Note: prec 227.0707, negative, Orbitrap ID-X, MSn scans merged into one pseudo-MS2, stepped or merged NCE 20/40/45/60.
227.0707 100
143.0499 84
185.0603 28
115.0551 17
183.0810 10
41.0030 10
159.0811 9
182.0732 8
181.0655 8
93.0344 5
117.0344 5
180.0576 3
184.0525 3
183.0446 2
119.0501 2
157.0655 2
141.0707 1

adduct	[M-H]-
formula	C14H12O3
fragments	183.0810 C13H11O-, 182.0732 C13H10O-, 181.0655 C13H9O-
class	Stilbenes
np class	Shikimates and Phenylpropanoids > Stilbenoids
name	resveratrol
smiles	Oc1ccc(C=Cc2cc(O)cc(O)c2)cc1
reported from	Vitis vinifera, Gnetum gnemon, Arachis hypogaea, Gnetum latifolium, among others
